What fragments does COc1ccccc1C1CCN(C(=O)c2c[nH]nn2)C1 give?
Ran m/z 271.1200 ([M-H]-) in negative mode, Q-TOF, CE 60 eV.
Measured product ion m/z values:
ProductMz	I	ion
65.9983	50
95.0142	19
96.0198	14	C3H2N3O-
116.0524	18
131.0370	65	C6H3N4-
143.0494	16	C10H7O-
144.0454	61
145.0681	17
157.0538	100
160.0777	21	C10H10NO-
170.0591	27	C11H8NO-
172.0777	18	C11H10NO-
